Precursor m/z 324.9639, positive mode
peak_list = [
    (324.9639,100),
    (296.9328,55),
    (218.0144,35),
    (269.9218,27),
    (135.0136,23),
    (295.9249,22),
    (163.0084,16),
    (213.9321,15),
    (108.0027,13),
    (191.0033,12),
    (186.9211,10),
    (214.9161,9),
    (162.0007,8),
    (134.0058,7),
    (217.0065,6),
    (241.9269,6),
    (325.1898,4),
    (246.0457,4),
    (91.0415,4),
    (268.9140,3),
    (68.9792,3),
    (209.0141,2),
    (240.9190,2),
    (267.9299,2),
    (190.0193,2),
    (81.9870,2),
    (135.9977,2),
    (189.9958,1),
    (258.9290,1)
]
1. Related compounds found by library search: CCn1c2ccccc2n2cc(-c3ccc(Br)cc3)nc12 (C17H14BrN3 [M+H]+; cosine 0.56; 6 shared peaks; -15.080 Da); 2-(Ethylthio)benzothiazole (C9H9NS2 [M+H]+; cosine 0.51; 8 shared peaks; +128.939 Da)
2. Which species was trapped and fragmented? [M+H]+
3. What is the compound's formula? C12H9BrN2O2S
4. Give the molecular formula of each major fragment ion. 296.9328 C10H6BrN2O2S+, 295.9249 C10H5BrN2O2S+, 218.0144 C10H6N2O2S+
5. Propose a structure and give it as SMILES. CCOc1c(Br)ccc2c1sc1nc[nH]c(=O)c12
6. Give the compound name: 7-bromo-8-ethoxy[1]benzothieno[2,3-d]pyrimidin-4(3H)-one
7. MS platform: Orbitrap ID-X, MSn scans merged into one pseudo-MS2
8. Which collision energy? merged NCE 20/40/45/60
